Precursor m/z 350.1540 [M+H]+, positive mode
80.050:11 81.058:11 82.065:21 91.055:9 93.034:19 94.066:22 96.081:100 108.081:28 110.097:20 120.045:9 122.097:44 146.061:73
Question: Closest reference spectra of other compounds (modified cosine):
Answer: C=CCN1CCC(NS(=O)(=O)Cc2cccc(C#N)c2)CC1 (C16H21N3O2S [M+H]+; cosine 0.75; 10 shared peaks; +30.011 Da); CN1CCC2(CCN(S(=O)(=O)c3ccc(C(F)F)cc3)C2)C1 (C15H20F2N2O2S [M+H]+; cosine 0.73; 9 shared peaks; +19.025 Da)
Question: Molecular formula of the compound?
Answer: C17H23N3O3S
Question: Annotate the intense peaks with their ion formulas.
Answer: 146.061 C9H8NO+; 122.097 C8H12N+; 110.097 C7H12N+; 108.081 C7H10N+; 96.081 C6H10N+; 94.066 C6H8N+; 82.065 C5H8N+; 81.058 C5H7N+
Question: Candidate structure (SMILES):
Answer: c1cccc2onc(CCS(=O)(=O)N3CCC4CCN(C)CC43)c12
Question: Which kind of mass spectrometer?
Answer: Bruker timsTOF Pro 2
Question: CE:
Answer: 60 eV
Question: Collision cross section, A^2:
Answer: 173.4
